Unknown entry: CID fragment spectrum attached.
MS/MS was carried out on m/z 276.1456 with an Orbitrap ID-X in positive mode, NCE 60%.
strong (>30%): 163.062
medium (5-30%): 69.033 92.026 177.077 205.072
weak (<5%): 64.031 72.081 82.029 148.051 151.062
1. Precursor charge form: [M+H]+
2. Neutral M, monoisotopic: 275.1382
3. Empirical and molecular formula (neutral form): C13H17N5O2
4. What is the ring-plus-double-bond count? 8
5. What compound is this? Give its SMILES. COc1ccc2nnc(CCC(=O)N3CCCC3)n2n1
